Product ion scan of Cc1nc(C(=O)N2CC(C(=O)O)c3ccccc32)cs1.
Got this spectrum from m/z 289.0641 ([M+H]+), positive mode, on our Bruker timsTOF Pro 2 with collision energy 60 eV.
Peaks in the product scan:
mz;relative abundance
84.975;229
91.055;197
98.007;648
117.058;54
118.066;214
126.002;1000
